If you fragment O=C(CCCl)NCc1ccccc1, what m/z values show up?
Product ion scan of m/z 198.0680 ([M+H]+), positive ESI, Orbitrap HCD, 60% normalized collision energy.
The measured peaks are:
65.0384 6
86.0033 3
91.0540 100 C7H7+
